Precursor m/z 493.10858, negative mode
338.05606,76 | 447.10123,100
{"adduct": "[M+HCOO]-", "formula": "C24H18ClFN4O2", "precursor_ion": "C25H19ClFN4O4-", "fragments": "447.10123 C24H17ClFN4O2-", "class": "Diazanaphthalenes / Benzodiazines", "smiles": "C=CC(=O)Nc1ccc2ncnc(Nc3ccc(OCc4cccc(F)c4)c(Cl)c3)c2c1", "name": "Allitinib", "instrument": "Orbitrap ID-X", "collision_energy": "NCE 15"}
